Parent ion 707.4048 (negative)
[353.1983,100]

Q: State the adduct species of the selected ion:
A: [2M-H]-
Q: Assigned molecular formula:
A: C20H26N4O2
Q: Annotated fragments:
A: 353.1983 C20H25N4O2-
Q: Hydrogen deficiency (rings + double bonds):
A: 10
Q: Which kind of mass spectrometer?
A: Bruker timsTOF Pro 2
Q: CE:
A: 60 eV
Q: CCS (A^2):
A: 271.1
